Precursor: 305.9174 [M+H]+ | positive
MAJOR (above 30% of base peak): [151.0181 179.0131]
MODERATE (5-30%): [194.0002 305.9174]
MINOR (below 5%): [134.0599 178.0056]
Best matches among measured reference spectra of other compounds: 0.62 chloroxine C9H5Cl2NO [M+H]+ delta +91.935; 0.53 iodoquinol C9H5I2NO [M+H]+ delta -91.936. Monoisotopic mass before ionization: 304.9104. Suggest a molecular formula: C9H5ClINO. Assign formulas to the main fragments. 179.0131 C9H6ClNO+, 151.0181 C8H6ClN+. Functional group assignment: phenol; benzene ring; pyridine; aryl chloride. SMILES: Oc1c(I)cc(Cl)c2cccnc12. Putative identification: clioquinol. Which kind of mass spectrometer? Orbitrap ID-X. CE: 45% (normalized).
